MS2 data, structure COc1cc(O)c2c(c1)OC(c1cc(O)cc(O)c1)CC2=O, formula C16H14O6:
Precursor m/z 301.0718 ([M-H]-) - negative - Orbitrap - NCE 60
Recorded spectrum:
strong (>30%): 135.045
medium (5-30%): 65.003 97.029 134.037
weak (<5%): 89.003 107.050 109.029 149.995
